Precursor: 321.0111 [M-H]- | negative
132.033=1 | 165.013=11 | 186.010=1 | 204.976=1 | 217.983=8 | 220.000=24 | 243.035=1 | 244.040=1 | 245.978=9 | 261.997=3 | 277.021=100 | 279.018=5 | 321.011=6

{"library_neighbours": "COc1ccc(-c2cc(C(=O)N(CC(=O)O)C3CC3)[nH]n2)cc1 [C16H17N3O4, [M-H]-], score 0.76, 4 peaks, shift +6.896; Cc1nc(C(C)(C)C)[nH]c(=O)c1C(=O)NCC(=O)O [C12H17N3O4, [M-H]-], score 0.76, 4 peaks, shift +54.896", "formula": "C14H11ClN2O3S", "neutral_losses": "CO2 (carbon dioxide) to 277.021", "rdbe": "10", "smiles": "CNC(=O)c1cnc(C=Cc2ccc(C(=O)O)cc2Cl)s1", "instrument": "Bruker timsTOF Pro 2", "collision_energy": "20 eV", "ccs": "184.5"}
